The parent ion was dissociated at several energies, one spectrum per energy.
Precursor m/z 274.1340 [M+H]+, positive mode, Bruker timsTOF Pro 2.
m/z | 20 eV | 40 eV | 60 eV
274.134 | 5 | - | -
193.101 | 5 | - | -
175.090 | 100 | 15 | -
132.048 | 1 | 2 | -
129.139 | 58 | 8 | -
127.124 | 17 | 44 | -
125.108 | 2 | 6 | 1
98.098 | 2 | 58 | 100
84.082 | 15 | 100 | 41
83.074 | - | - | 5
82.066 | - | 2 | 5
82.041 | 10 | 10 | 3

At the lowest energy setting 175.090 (C7H15N2OS+) is the base peak; at the highest, 98.098 (C6H12N+) is.
Question: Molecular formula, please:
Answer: C10H19N5O2S
Question: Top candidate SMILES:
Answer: CN(C)C1CCCN(S(=O)(=O)c2cnnn2C)C1
